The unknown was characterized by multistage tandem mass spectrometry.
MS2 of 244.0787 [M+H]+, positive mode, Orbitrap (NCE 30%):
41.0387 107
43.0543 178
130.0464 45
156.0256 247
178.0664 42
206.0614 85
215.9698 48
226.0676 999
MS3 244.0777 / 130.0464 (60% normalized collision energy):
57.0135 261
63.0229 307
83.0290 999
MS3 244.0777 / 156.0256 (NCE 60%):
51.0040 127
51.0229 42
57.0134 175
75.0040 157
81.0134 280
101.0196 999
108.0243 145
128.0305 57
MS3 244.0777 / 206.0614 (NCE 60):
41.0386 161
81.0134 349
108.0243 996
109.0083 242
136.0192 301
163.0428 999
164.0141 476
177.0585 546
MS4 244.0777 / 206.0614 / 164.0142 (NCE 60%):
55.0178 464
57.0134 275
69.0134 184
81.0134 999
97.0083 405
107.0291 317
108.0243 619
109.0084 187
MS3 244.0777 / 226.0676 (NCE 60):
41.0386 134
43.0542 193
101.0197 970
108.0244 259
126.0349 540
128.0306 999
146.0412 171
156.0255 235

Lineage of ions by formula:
C11H12F2NO3+, minus C5H6O3 gives C6H6F2N+
C11H12F2NO3+, minus C4H8O2 gives C7H4F2NO+
C11H12F2NO3+, minus FH3O gives C11H9FNO2+, minus C3H6 gives C8H3FNO2+
C11H12F2NO3+, minus H2O gives C11H10F2NO2+
Q: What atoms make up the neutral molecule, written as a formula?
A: C11H11F2NO3
Q: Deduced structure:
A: CC(C)C(=O)Nc1cc(C(=O)O)c(F)cc1F
